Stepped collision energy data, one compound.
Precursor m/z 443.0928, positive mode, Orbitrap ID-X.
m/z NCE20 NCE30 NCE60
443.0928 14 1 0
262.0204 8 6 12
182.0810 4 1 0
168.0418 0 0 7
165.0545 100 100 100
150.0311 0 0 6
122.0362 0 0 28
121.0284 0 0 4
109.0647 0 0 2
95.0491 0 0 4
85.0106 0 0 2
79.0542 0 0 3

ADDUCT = [M+H]+
FRAGMENTS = 262.0204 C12H9ClN3S+; 165.0545 C9H9O3+
FORMULA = C21H19ClN4O3S
SMILES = COc1cccc(C(=O)NCCc2csc3nc(-c4ccc(Cl)cc4)nn23)c1OC
